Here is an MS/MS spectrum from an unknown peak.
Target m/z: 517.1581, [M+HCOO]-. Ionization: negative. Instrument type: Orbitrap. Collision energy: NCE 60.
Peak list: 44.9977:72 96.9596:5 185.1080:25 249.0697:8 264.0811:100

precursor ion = C24H29N4O5S2-
formula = C23H28N4O3S2
rdbe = 12
groups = amide; sulfonamide; benzene ring; piperidine; thiophene; pyrazole
smiles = c1(S(=O)(=O)N2CCC(C(=O)NCc3cccs3)CC2)c(C)nn(-c2ccc(C)cc2)c1C
